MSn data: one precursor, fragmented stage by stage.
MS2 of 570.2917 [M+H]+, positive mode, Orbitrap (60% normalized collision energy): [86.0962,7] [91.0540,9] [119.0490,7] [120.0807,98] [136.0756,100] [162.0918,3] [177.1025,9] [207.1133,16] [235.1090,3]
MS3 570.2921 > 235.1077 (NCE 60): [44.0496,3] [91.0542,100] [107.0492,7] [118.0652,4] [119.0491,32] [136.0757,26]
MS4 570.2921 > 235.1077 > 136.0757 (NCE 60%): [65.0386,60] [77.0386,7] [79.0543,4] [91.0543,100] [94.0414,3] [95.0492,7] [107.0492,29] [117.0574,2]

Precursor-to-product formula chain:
C29H40N5O7+ -(C17H25N3O4)-> C12H15N2O3+ -(C4H5NO2)-> C8H10NO+
{"formula": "C29H39N5O7", "class": "Organic acids and derivatives > Carboxylic acids and derivatives > Amino acids, peptides, and analogues", "smiles": "CC(C)CC(NC(=O)C(Cc1ccccc1)NC(=O)CNC(=O)C(C)NC(=O)C(N)Cc1ccc(O)cc1)C(=O)O", "name": "DADLE"}
